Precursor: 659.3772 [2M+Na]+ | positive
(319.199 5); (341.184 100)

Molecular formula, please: C18H26N2O3
Rings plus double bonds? 7
Instrument: Bruker timsTOF Pro 2
Collision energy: 20 eV
CCS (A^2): 250.2
